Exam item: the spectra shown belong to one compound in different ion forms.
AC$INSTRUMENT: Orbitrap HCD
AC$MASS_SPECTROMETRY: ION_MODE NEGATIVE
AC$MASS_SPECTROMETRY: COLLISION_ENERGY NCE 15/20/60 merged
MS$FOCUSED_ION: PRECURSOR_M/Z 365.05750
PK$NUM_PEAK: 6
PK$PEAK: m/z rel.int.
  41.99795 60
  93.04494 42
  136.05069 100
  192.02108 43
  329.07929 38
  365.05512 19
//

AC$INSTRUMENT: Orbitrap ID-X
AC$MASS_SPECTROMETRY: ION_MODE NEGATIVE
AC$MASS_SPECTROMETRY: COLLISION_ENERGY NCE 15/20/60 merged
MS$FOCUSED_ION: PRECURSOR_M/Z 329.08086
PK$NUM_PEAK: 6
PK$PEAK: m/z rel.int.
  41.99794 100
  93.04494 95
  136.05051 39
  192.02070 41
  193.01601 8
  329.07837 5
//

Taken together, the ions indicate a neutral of 330.0881 from 365.05750 as [M+Cl]-, 330.0881 from 329.08086 as [M-H]-.
FORMULA	C16H15ClN4O2
FRAGMENTS	from the [M-H]- precursor, 41.99794 CNO-
SMILES	C1(NC(=O)Nc2cccnc2)CC(=O)N(c2ccc(Cl)cc2)C1
